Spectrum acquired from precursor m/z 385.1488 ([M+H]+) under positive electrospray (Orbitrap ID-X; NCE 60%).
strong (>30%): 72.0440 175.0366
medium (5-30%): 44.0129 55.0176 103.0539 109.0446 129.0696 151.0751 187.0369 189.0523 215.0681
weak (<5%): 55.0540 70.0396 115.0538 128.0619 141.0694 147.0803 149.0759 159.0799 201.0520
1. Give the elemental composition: C17H19F3N4O3
2. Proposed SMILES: O=C(CCn1ccnn1)NC1(c2cccc(OC(F)(F)F)c2)CCOCC1
